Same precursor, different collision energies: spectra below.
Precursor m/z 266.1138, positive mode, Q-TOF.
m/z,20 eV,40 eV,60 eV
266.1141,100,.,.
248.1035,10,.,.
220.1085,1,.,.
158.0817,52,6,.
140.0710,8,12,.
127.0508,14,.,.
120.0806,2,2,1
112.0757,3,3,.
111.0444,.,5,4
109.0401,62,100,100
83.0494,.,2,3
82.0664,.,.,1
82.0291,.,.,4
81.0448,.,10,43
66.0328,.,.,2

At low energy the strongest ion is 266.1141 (C12H16N3O4+), but at high energy 109.0401 (C5H5N2O+) outgrows it.
- The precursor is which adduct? [M+H]+
- Give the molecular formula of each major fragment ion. 248.1035 C12H14N3O3+; 158.0817 C7H12NO3+; 140.0710 C7H10NO2+; 109.0401 C5H5N2O+; 81.0448 C4H5N2+
- Determine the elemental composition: C12H15N3O4
- Suggested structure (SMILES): C(=O)(c1c[nH]c(C)n1)N1CC2COCC2(C(=O)O)C1
